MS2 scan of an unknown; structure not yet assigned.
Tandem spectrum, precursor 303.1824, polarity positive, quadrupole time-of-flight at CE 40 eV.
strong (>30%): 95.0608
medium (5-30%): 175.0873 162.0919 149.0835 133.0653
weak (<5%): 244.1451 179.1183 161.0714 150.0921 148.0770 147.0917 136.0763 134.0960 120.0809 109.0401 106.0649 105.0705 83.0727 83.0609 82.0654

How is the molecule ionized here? [M+H]+
Give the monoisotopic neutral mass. 302.1743
What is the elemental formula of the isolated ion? C16H23N4O2+
Peak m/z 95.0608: C5H7N2+
Which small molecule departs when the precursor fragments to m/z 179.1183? C6H8N2O
Formula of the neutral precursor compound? C16H22N4O2
Title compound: N-[(5-{1-[(1-methyl-1H-imidazol-5-yl)methyl]pyrrolidin-2-yl}furan-2-yl)methyl]acetamide
SMILES: n1cc(CN2CCCC2c2ccc(CNC(C)=O)o2)n(C)c1
